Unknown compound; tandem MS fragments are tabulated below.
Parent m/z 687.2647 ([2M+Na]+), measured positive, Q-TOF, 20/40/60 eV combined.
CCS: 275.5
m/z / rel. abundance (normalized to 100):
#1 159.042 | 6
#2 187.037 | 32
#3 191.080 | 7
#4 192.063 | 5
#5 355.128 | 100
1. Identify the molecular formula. C17H20N2O5
2. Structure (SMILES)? c1cc(OC)ccc1C(NC(=O)c1cc(C(C)(C)C)on1)C(=O)O
